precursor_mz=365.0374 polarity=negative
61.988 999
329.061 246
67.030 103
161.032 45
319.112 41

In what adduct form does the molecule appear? [M+Cl]-
Molecular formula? C16H12ClFN4O
Fragmentation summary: 329.061 C16H11ClFN4O-, 67.030 C3H3N2-
double_bond_equivalents: 12
Give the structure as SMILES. O=C(NCc1ccc(F)c(Cl)c1)c1ccc(-n2cccn2)nc1
Which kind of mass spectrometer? Orbitrap ID-X
Collision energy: merged NCE 15/20/60
